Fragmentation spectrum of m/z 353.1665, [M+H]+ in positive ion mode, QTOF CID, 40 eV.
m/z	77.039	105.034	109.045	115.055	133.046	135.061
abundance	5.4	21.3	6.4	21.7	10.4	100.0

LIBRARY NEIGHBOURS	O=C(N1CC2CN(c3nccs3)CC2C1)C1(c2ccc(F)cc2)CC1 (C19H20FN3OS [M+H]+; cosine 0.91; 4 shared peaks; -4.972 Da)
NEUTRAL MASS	352.1587
FORMULA	C21H21FN2O2
PRECURSOR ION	C21H22FN2O2+
FRAGMENTS	135.061 C9H8F+; 133.046 C9H6F+; 109.045 C7H6F+; 77.039 C6H5+
DIAGNOSTIC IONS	109.045 = fluorobenzyl; 77.039 = phenyl
GROUPS	amide, benzene ring, piperazine, aryl fluoride
SMILES	O=C(c1ccccc1)N1CCN(C(=O)C2(c3ccc(F)cc3)CC2)CC1
